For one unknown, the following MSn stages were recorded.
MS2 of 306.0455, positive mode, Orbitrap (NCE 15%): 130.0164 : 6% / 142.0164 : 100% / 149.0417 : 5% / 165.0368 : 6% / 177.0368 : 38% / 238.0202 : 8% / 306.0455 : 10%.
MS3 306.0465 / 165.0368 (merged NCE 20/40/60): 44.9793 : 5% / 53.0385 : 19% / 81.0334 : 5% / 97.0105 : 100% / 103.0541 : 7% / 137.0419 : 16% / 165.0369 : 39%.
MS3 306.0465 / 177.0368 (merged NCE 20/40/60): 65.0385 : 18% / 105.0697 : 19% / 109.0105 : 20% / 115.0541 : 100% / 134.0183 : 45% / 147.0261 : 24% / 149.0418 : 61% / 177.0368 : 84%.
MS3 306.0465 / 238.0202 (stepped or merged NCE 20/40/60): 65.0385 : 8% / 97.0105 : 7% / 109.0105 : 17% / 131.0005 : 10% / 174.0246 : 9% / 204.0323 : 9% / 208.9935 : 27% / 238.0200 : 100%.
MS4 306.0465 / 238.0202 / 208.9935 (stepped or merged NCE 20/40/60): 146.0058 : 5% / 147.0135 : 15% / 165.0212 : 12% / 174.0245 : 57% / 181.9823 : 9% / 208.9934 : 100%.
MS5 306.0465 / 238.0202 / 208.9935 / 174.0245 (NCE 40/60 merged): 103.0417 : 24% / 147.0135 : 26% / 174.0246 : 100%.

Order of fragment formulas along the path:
C14H13ClN3OS+, minus C5H4ClN3 gives C9H9OS+
C14H13ClN3OS+, minus C4H4ClN3 gives C10H9OS+
C14H13ClN3OS+, minus C4H4O gives C10H9ClN3S+, minus CH3N gives C9H6ClN2S+, minus Cl gives C9H6N2S+
1. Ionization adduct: [M+H]+
2. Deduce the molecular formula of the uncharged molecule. C14H12ClN3OS
3. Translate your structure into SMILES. s1ccc(C(CNc2ncc(Cl)cn2)c2ccco2)c1
